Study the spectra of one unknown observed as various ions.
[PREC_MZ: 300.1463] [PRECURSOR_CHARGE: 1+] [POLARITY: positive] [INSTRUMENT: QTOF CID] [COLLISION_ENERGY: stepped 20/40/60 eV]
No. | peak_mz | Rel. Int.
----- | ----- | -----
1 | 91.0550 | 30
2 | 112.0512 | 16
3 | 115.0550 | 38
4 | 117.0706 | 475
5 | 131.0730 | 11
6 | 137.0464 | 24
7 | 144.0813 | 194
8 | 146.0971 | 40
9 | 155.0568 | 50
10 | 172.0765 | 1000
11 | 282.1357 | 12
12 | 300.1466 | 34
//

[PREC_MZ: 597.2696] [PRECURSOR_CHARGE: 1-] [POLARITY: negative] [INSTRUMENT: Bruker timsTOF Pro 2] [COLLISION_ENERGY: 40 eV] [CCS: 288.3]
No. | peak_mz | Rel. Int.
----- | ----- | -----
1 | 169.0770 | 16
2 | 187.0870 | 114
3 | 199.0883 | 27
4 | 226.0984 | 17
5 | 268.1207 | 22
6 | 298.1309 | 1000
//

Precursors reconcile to 299.1390 from 300.1463 as [M+H]+, 299.1384 from 597.2696 as [2M-H]-.
1. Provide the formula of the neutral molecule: C15H17N5O2
2. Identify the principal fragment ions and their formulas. from the [2M-H]- precursor, 298.1309 C15H16N5O2-, 187.0870 C11H11N2O-
3. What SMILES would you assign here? Cc1ccc2[nH]c(C(=O)NCc3nnc(CO)[nH]3)cc2c1C
